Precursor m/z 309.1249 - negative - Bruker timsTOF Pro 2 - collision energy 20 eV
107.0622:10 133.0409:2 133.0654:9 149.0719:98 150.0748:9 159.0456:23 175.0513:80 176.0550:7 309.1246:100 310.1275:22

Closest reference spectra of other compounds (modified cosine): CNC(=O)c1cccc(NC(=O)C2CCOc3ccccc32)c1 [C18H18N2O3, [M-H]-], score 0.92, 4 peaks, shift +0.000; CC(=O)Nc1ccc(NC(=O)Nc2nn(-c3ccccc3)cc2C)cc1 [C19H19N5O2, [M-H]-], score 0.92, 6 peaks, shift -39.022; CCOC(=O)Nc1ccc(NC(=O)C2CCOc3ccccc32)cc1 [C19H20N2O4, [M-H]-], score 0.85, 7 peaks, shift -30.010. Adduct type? [M-H]-. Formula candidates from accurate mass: C18H18N2O3 (+1.4 ppm), C13H19ClN6O (+4.2 ppm), C10H23ClN6OS (-6.7 ppm); 39 CHNOPSFCl formulas within 10 ppm. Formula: C18H18N2O3. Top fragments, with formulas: 175.0513 C9H7N2O2-, 159.0456 C10H7O2-, 149.0719 C8H9N2O-. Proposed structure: CC(=O)Nc1cccc(NC(=O)C2CCOc3ccccc32)c1. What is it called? N-(3-acetamidophenyl)-3,4-dihydro-2H-1-benzopyran-4-carboxamide.
